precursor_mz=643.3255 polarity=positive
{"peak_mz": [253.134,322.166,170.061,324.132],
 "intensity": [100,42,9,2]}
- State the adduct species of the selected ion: [2M+H]+
- Enter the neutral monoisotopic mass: 321.1590
- From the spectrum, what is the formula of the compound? C18H19N5O
- Top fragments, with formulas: 322.166 C18H20N5O+; 253.134 C16H17N2O+; 170.061 C11H8NO+
- Tentative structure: c1cc(C(=O)N2CCCC2Cn2ccnn2)ccc1C1(C#N)CC1
- MS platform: Bruker timsTOF Pro 2
- CE: 20/40/60 eV combined
- Collision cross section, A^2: 247.2
